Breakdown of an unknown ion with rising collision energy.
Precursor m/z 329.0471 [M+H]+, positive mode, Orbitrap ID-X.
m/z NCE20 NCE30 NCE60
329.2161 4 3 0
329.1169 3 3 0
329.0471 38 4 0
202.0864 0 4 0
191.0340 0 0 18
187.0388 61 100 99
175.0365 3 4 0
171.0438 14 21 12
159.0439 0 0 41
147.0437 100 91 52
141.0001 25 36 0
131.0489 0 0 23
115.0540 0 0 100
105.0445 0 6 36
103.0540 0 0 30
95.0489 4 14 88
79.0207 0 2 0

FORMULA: C17H12O5S
SMILES: O=C(CS(=O)(=O)c1ccccc1)c1cc2ccccc2oc1=O
NAME: 3-[2-(benzenesulfonyl)acetyl]chromen-2-one
